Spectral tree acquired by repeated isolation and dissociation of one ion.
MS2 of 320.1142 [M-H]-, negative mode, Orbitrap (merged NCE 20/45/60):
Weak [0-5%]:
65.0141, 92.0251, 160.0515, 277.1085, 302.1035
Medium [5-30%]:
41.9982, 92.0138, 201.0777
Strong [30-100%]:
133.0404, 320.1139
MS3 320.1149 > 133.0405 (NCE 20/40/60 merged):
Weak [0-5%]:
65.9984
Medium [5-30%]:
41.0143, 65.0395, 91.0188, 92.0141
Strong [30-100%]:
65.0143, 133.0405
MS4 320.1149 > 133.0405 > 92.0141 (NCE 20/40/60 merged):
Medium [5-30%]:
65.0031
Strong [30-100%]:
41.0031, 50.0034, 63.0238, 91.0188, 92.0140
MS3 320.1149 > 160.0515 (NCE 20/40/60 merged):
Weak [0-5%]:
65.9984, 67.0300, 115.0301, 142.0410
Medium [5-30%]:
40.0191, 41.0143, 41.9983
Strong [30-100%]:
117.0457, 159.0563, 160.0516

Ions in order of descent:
C17H14N5O2- -(C10H9N3O)-> C7H5N2O- -(C2H3N)-> C5H2NO-
formula	C17H15N5O2
class	Benzenoids > Benzene and substituted derivatives > Benzoic acids and derivatives
smiles	n1c(Nc2ccccc2C(N)=O)ccnc1Nc1cccc(O)c1
